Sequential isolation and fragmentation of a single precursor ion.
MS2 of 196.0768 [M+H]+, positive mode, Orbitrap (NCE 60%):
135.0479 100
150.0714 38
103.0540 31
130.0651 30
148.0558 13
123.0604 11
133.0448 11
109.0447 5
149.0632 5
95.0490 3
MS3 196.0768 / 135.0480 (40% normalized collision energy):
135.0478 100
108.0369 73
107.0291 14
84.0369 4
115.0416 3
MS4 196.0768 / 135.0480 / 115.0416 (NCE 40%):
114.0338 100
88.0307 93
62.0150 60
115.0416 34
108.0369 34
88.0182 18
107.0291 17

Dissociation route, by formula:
C10H11FNO2+, minus C2H5O2 gives C8H6FN+, minus FH gives C8H5N+
- Chemical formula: C10H10FNO2
- Putative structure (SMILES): C1Nc2ccc(F)cc2CC1C(=O)O
